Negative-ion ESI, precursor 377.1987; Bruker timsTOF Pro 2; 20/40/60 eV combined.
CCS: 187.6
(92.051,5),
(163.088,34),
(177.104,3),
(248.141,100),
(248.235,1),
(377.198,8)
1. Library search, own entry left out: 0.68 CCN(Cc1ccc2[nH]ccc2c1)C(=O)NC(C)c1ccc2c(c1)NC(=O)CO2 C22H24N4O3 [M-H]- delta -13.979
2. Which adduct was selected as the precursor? [M-H]-
3. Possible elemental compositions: C22H26N4O2 (+1.1 ppm), C14H30N6O4S (+2.8 ppm), C17H27ClN8 (+3.3 ppm), C14H31ClN8S (-5.6 ppm); 52 CHNOPSFCl formulas within 10 ppm
4. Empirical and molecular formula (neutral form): C22H26N4O2
5. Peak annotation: 248.141 C13H18N3O2-, 177.104 C10H13N2O-, 163.088 C9H11N2O-, 92.051 C6H6N-
6. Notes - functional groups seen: amide; tertiary amine; benzene ring; indole
7. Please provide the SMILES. CCNC(=O)c1cccc(NC(=O)CN(CC)Cc2ccc3[nH]ccc3c2)c1
8. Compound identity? N-ethyl-3-(2-{ethyl[(1H-indol-5-yl)methyl]amino}acetamido)benzamide
